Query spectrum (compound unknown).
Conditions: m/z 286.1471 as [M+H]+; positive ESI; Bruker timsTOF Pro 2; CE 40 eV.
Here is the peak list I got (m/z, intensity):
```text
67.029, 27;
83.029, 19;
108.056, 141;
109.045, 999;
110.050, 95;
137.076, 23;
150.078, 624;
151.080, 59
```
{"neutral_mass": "285.1390", "precursor_ion": "C15H17FN5+", "fragments": "150.078 C6H8N5+, 109.045 C7H6F+", "diagnostic_ions": "109.045 = fluorobenzyl", "formula": "C15H16FN5", "rdbe": "10", "groups": "benzene ring; pyrimidine; aryl fluoride", "smiles": "Cc1cc(NC(C)Cc2ccc(F)cc2)n2ncnc2n1"}
